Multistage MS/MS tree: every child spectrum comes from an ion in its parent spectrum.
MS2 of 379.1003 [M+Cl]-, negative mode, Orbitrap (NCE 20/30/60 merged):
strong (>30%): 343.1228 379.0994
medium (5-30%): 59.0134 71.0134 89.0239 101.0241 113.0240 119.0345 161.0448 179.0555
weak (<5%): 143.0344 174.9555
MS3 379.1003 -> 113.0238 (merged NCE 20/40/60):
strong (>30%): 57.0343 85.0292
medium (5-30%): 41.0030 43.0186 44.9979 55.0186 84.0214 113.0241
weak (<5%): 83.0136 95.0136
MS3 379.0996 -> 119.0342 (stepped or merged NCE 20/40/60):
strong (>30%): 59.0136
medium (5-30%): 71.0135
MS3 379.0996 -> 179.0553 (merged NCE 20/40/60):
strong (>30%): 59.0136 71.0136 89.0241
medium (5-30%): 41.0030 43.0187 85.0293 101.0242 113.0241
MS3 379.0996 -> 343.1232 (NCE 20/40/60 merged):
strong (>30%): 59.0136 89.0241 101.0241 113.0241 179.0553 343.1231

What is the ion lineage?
C12H24ClO11- -(C7H19ClO8)-> C5H5O3-
C12H24ClO11- -(C8H17ClO7)-> C4H7O4-
C12H24ClO11- -(C6H13ClO5)-> C6H11O6-
C12H24ClO11- -(ClH)-> C12H23O11-
- Which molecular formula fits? C12H24O11
- Biosynthetic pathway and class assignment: Carbohydrates > Saccharides > Disaccharides
- SMILES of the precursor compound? OCC(O)C(O)C(OC1OC(CO)C(O)C(O)C1O)C(O)CO
